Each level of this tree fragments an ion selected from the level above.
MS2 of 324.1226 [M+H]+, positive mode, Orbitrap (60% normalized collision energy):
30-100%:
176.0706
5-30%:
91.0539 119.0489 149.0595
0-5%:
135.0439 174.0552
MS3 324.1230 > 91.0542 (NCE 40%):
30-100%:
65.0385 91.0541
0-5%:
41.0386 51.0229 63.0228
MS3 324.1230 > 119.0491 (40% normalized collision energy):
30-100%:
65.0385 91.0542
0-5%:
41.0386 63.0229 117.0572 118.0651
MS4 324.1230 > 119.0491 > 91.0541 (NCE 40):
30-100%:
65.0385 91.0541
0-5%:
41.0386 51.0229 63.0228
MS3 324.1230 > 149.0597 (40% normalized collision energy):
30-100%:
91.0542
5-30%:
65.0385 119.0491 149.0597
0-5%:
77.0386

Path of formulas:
C19H18NO4+ -(C12H11NO4)-> C7H7+
C19H18NO4+ -(C11H11NO3)-> C8H7O+ -(CO)-> C7H7+
C19H18NO4+ -(C10H9NO2)-> C9H9O2+
formula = C19H17NO4
class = Alkaloids and derivatives > Protoberberine alkaloids and derivatives
name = (S)-Stylopine
smiles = c1cc2c(c3c1CC1c4cc5c(cc4CCN1C3)OCO5)OCO2
